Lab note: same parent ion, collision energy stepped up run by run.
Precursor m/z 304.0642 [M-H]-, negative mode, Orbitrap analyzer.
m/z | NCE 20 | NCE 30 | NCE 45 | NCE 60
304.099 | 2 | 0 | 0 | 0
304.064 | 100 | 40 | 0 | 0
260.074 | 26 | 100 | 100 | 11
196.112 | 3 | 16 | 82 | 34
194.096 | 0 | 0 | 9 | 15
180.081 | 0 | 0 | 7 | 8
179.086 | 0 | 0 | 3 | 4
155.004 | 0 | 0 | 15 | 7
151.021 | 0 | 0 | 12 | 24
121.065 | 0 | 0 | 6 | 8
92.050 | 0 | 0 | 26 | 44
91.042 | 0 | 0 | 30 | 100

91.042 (C6H5N-) becomes the base peak at high energy, while 304.064 (C15H14NO4S-) holds that role at low energy.
formula: C15H15NO4S
smiles: Cc1ccc(C)c(S(=O)(=O)Nc2ccccc2C(=O)O)c1
name: 2-(2,5-Dimethyl-benzenesulfonylamino)-benzoic acid
